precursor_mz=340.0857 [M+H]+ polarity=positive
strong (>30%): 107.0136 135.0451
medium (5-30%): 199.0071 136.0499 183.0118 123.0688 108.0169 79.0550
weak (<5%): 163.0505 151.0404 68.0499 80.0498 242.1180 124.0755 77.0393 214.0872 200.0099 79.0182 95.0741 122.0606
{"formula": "C15H17NO6S", "precursor_ion": "C15H18NO6S+", "groups": "carboxylic acid; sulfonamide; benzene ring; pyrrolidine", "smiles": "O=C(O)C1CC2CCC1N2S(=O)(=O)c1cccc2c1OCCO2", "instrument": "Bruker timsTOF Pro 2", "collision_energy": "40 eV", "ccs": "165.4"}
